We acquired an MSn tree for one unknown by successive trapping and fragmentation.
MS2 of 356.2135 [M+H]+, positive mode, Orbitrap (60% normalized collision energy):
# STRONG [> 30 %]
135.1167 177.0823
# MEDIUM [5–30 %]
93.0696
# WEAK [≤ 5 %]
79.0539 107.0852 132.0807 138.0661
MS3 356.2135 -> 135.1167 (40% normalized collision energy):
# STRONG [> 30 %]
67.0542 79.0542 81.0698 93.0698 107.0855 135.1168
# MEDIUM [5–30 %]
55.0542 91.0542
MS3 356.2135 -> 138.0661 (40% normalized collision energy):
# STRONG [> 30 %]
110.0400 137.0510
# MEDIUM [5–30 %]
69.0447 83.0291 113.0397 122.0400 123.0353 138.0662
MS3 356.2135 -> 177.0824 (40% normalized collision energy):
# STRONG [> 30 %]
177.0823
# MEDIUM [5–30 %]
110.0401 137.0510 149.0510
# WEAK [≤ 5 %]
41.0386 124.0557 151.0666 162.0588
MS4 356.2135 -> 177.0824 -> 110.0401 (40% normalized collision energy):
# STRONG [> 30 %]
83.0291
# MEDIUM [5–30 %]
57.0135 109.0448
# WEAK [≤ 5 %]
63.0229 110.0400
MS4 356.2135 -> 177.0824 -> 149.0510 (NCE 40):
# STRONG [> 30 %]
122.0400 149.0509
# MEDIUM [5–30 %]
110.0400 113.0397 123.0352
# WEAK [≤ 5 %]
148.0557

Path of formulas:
C21H27FN3O+ -(C11H12FN3O)-> C10H15+
C21H27FN3O+ -(C11H17NO)-> C10H10FN2+ -(C2H4)-> C8H6FN2+
Question: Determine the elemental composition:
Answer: C21H26FN3O
Question: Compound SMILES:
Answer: C(Cc1nc2ccc(F)cc2n1C)NC(=O)C12CC3CC(CC(C3)C1)C2
